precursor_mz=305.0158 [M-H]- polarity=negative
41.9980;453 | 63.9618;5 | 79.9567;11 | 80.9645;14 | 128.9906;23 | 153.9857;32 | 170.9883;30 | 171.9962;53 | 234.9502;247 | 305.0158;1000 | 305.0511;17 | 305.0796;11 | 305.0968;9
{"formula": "C11H12ClFN2O3S", "name": "3-Chloro-4-fluoro-N-(pyrrolidin-1-ylsulfonyl)benzamide", "smiles": "O=C(NS(=O)(=O)N1CCCC1)c1ccc(F)c(Cl)c1", "instrument": "Orbitrap ID-X", "collision_energy": "NCE 45"}
